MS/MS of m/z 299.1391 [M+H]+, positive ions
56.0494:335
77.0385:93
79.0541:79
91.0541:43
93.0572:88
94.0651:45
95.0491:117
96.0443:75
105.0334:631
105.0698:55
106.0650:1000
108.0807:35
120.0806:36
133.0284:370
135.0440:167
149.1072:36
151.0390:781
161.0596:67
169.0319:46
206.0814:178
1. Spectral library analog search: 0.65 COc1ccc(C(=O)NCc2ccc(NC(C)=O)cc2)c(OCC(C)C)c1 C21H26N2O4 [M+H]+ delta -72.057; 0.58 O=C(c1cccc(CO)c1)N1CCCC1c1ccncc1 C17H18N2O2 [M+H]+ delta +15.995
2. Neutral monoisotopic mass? 298.1317
3. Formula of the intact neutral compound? C17H18N2O3
4. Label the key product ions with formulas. 151.0390 C8H7O3+; 133.0284 C8H5O2+; 106.0650 C7H8N+; 105.0334 C7H5O+; 56.0494 C3H6N+
5. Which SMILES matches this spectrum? O1CCN(CCc2cccnc2)Cc2cccc(C(=O)O)c21
6. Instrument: Orbitrap ID-X
7. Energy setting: 60% (normalized)
